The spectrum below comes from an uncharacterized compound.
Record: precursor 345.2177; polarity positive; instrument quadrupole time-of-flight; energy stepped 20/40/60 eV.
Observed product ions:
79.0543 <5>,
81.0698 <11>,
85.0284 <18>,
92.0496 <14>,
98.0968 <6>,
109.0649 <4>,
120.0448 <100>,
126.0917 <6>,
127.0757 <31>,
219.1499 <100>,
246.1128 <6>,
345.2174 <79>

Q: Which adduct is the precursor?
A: [M+H]+
Q: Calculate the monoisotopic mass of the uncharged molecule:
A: 344.2100
Q: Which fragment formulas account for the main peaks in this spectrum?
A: 246.1128 C14H16NO3+, 219.1499 C13H19N2O+, 127.0757 C7H11O2+, 126.0917 C7H12NO+, 120.0448 C7H6NO+, 92.0496 C6H6N+, 85.0284 C4H5O2+, 81.0698 C6H9+
Q: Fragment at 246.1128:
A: C14H16NO3+
Q: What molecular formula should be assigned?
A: C20H28N2O3
Q: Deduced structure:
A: O=C(CCC1CCCO1)Nc1ccc(C(=O)N2CCCCCC2)cc1
